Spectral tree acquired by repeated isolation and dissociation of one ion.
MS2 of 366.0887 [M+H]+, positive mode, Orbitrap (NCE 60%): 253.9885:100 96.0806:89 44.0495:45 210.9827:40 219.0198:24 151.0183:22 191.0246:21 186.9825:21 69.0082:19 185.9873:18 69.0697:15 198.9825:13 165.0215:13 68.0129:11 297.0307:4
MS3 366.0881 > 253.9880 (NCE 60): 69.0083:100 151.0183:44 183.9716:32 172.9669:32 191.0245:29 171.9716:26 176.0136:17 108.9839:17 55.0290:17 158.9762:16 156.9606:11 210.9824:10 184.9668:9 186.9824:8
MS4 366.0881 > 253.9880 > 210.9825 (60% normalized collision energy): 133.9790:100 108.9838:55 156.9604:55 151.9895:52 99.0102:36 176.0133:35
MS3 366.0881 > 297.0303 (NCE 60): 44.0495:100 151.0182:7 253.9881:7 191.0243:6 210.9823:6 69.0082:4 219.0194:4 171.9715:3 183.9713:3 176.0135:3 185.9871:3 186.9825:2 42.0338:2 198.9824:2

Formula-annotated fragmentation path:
C16H18Cl2N5O+ -(C6H12N2)-> C10H6Cl2N3O+ -(CHNO)-> C9H5Cl2N2+
C16H18Cl2N5O+ -(C4H7N)-> C12H11Cl2N4O+
- Proposed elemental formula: C16H17Cl2N5O
- Write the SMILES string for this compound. O=C(NCCN1CC=CC1)Nc1ccn(-c2ccc(Cl)cc2Cl)n1
